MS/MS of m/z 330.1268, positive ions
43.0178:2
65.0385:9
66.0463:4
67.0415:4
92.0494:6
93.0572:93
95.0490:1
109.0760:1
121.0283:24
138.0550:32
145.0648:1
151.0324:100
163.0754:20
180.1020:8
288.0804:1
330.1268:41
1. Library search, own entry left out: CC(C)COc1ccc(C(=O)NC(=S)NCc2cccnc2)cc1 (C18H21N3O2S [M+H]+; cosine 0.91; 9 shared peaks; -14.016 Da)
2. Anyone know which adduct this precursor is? [M+H]+
3. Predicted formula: C17H19N3O2S
4. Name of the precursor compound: N-(2-isopropoxybenzoyl)-N'-(3-pyridinylmethyl)thiourea
5. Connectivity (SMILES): CC(C)Oc1ccccc1C(=O)NC(=S)NCc1cccnc1
6. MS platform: Orbitrap ID-X, MSn scans merged into one pseudo-MS2
7. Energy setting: stepped or merged NCE 20/30/40/60
